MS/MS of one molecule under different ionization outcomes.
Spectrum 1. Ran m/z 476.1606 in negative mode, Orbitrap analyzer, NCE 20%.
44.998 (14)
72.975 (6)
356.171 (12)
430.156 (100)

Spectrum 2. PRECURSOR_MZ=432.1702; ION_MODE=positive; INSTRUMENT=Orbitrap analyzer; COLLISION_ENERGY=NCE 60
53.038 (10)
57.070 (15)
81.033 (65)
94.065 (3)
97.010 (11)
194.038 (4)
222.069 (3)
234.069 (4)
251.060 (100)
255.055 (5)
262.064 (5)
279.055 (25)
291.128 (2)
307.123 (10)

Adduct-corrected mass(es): 431.1624 from 476.1606 as [M+HCOO]-, 431.1629 from 432.1702 as [M+H]+.
Empirical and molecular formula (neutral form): C20H25N5O4S. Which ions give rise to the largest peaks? from the [M+HCOO]- precursor, 430.156 C20H24N5O4S-, 72.975 C2HOS-. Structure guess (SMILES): Cn1c(=O)c2c(SCC(=O)NCc3ccco3)nc(CC(C)(C)C)nc2n(C)c1=O.
